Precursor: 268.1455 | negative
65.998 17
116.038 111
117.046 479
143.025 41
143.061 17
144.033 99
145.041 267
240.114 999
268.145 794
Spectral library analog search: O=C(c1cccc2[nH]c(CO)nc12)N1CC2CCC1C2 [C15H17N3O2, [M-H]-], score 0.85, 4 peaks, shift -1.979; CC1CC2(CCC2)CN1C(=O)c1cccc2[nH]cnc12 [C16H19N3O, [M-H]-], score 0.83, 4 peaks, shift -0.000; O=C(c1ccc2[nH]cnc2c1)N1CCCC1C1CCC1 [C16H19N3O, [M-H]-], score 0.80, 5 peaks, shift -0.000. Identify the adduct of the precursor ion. [M-H]-. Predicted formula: C16H19N3O. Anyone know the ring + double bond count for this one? 9. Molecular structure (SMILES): O=C(c1c[nH]c2cccnc12)N1CCCC1C1CCC1. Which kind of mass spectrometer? Orbitrap ID-X, MSn scans merged into one pseudo-MS2. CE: NCE 20/40/45/60 merged.
